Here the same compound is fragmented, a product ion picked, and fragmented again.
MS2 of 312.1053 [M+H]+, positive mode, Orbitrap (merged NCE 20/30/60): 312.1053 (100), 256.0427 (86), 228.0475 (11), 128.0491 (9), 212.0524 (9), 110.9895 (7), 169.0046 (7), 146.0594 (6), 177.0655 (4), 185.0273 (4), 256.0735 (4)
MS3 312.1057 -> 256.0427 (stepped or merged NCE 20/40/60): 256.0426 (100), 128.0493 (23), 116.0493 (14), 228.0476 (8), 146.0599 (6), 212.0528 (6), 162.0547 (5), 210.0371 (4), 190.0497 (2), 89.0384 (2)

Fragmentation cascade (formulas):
C18H18NO2S+ -(C4H8)-> C14H10NO2S+
{"formula": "C18H17NO2S", "smiles": "c12ccccc1nc(-c1cccs1)cc2C(=O)OCCCC"}
